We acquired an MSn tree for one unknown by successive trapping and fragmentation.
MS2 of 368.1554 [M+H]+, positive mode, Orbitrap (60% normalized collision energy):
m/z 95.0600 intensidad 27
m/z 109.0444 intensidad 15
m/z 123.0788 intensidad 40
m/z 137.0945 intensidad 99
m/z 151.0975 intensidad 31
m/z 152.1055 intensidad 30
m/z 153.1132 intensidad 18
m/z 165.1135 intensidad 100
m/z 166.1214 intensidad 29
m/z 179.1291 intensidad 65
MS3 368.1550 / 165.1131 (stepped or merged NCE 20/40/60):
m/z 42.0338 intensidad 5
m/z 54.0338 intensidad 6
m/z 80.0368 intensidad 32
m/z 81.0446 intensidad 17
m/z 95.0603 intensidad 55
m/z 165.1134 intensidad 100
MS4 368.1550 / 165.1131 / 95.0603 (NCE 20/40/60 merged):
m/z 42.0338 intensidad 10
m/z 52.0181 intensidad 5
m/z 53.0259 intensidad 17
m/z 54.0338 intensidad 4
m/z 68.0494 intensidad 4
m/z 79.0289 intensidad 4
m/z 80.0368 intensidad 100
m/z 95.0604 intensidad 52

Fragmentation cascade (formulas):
C16H23FN5O2S+, minus C8H10FNO2S gives C8H13N4+, minus C3H6N2 gives C5H7N2+
formula	C16H22FN5O2S
smiles	Cc1nc(NCCNS(=O)(=O)c2cc(F)ccc2C)cc(N(C)C)n1
